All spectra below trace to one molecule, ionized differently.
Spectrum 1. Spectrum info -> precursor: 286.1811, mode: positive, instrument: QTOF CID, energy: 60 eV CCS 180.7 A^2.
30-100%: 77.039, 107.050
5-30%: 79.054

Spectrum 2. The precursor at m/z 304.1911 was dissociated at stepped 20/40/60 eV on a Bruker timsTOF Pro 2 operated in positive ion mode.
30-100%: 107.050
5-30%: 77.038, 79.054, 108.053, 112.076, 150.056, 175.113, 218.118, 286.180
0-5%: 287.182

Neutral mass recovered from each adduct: 303.1844 from 286.1811 as [M+H-H2O]+; 303.1838 from 304.1911 as [M+H]+.
Formula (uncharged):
C18H25NO3
Assigned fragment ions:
from the [M+H]+ precursor, 218.118 C13H16NO2+, 175.113 C12H15O+, 107.050 C7H7O+, 79.054 C6H7+, 77.038 C6H5+
Give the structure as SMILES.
C1CC1C(C)(O)C(=O)NCc1ccc(OC2CCCC2)cc1
